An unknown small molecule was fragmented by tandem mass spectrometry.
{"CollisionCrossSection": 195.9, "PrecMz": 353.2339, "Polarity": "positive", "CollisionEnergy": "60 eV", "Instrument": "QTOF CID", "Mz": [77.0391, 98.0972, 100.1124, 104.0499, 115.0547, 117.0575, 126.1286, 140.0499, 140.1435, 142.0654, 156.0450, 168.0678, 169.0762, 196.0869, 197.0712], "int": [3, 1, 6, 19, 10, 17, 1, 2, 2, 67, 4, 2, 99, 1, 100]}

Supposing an [M+H]+ ion, M works out to 353.2339 - 1.0073 = 352.2266 Da.
27 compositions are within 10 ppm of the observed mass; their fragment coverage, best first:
C21H28N4O +0.9 ppm, 98%
C13H30ClFN8 +0.1 ppm, 39%
C11H26F2N10O +2.0 ppm, 38%
C14H25FN10 +5.3 ppm, 37%
C21H28N4O explains the most fragment signal, so it is taken as the formula (+0.9 ppm, 10 rings plus double bonds).
My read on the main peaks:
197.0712 C12H9N2O+, loss of C9H20N2
169.0762 C11H9N2+, loss of C10H20N2O
100.1124 C6H14N+, loss of C15H15N3O
77.0391 C6H5+, loss of C15H24N4O; phenyl
Fragment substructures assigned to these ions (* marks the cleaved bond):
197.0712 *C(=O)c1cnc(-c2ccccc2)nc1C
169.0762 *c1cnc(-c2ccccc2)nc1C
100.1124 *N1CCC(C)CC1
77.0391 *c1ccccc1
Our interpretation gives 4-methyl-N-[2-(4-methylpiperidin-1-yl)propyl]-2-phenylpyrimidine-5-carboxamide (C21H28N4O): Cc1nc(-c2ccccc2)ncc1C(=O)NCC(C)N1CCC(C)CC1
